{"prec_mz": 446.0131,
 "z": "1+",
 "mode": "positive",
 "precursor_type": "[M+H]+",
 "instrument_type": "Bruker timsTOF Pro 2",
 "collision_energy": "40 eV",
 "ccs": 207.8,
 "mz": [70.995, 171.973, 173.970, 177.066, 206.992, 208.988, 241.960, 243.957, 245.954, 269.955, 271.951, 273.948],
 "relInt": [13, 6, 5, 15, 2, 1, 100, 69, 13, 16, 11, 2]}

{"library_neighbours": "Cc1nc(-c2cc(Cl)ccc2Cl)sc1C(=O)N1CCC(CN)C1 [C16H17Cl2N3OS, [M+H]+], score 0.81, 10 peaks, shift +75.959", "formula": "C20H13Cl2N3O3S", "rdbe": "15", "smiles": "c1sc(-c2c(Cl)cccc2Cl)nc1CC(=O)Nc1ccc2c(c1)C(=O)N(C)C2=O"}
